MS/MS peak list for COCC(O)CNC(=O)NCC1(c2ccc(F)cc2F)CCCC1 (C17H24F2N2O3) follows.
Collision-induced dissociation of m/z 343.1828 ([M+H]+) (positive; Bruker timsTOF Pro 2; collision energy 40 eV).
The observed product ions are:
74.0609 18
88.0764 22
106.0870 100
117.0665 5
127.0364 96
141.0154 6
153.0527 4
311.1576 5
Collision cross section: 176.1
